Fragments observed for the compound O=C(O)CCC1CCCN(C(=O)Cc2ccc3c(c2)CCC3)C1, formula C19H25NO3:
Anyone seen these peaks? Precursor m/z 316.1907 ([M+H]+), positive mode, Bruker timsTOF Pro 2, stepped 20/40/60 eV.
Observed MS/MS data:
316.1916, 100
140.1078, 71
131.0864, 69
96.0818, 43
158.1183, 19
91.0553, 14
116.0631, 8
115.0550, 6
CCS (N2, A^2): 180.6
